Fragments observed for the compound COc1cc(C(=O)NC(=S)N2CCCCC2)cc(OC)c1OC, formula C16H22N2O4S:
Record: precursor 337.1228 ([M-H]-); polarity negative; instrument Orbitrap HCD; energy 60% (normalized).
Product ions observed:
  Ion m/z   rel_int     label
=============================
   57.975       100      CNS-
  138.031        14
  153.055        12   C8H9O3-
